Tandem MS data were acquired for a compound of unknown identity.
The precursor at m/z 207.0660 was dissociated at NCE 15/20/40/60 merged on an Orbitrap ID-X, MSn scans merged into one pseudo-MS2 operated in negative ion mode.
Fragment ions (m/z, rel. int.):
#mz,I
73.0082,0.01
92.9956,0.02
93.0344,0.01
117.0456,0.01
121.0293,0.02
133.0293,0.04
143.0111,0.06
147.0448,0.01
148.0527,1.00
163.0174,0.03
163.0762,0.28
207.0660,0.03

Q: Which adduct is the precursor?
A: [M-H]-
Q: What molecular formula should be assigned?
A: C11H12O4
Q: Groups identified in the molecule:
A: carboxylic acid, methoxy, benzene ring
Q: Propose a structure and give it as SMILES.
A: COc1ccc2c(c1)CC(C(=O)O)CO2
